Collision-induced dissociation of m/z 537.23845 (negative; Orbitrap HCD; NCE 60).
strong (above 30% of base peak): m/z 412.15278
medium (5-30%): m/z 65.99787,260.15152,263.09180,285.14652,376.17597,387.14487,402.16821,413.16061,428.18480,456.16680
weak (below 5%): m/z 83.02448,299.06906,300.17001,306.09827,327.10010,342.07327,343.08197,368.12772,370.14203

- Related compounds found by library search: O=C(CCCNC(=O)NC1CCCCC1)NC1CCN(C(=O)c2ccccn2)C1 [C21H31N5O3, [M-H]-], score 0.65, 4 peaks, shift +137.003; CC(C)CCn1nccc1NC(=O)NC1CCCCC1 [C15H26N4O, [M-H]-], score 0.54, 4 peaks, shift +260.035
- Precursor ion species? [M-H]-
- Neutral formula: C28H35ClN6O3
- Determine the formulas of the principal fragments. 456.16680 C22H25ClN6O3-, 428.18480 C22H27ClN5O2-, 412.15278 C21H23ClN5O2-
- Structure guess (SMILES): COc1c(Nc2ncc(Cl)c(NC3C4C=CC(C4)C3C(N)=O)n2)ccc2c1CCC(N1CCOCC1)CC2
